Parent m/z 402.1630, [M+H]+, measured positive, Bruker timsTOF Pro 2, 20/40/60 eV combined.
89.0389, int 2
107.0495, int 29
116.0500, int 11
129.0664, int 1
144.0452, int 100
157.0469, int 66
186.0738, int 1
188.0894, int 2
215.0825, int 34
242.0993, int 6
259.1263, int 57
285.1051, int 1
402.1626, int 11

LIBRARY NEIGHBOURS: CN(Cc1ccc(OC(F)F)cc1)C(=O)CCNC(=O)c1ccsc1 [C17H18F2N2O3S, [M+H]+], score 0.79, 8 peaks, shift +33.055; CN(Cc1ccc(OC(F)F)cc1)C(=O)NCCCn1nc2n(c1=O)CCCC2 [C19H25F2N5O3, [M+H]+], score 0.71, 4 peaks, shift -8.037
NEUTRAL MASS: 401.1551
CANDIDATE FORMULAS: C21H21F2N3O3 (+1.6 ppm), C10H28N9O2PS2 (+3.1 ppm), C23H28ClNOS (-5.7 ppm), C11H24F5N5O3S (+9.3 ppm); 116 CHNOPSFCl formulas within 10 ppm
FORMULA: C21H21F2N3O3
GROUPS: amide; benzene ring; indole
SMILES: CN(Cc1ccc(OC(F)F)cc1)C(=O)CCNC(=O)c1c[nH]c2ccccc12
